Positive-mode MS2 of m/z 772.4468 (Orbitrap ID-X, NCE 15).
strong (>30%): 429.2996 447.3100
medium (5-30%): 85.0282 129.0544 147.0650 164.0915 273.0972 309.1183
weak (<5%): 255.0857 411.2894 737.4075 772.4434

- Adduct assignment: [M+NH4]+
- Which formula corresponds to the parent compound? C39H62O14
- how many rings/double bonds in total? 9
- Functional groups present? ketone, alcohol, glycoside, steroid-type tetracycle
- Output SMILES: CC1CCC2(OC1)OC1CC3C4CC(=O)C5CC(OC6OC(CO)C(O)C(O)C6OC6OC(C)C(O)C(O)C6O)CCC5(C)C4CCC3(C)C1(O)C2C
- So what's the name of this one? 25(R)-3
